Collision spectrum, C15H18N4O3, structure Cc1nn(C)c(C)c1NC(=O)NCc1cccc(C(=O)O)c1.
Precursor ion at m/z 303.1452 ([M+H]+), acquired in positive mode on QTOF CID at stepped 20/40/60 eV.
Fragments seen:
152.083 [1.000]; 303.146 [0.478]; 135.046 [0.141]; 285.135 [0.096]; 83.061 [0.044]; 137.060 [0.044]; 109.077 [0.040]; 124.088 [0.029]; 110.084 [0.029]; 95.061 [0.021]
CCS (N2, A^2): 173.6
